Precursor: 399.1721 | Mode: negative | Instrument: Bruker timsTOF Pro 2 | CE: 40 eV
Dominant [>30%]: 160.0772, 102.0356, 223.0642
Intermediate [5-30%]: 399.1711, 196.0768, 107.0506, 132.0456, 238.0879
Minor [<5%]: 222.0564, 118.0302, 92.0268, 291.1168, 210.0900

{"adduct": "[M-H]-", "formula": "C25H24N2O3", "smiles": "COc1cccc(C(NC(=O)c2ccc3c(c2)CCC(=O)N3C)c2ccccc2)c1", "name": "N-[(3-methoxyphenyl)(phenyl)methyl]-1-methyl-2-oxo-1,2,3,4-tetrahydroquinoline-6-carboxamide"}
